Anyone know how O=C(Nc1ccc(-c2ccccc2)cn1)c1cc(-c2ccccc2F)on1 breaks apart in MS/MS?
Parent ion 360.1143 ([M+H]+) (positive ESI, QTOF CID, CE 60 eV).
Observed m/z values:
95.0295 [3] | 123.0249 [14] | 127.0544 [63] | 128.0493 [21] | 134.0409 [4] | 153.0573 [10] | 154.0655 [100] | 197.0717 [29]
CCS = 189.1
